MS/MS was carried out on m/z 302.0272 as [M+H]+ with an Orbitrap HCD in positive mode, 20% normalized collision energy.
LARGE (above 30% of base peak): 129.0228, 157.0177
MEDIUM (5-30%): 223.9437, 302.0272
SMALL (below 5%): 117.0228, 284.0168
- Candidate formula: C10H9ClFN5OS
- Which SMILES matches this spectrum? Nc1nc(SCC(=O)Nc2ccc(F)c(Cl)c2)n[nH]1
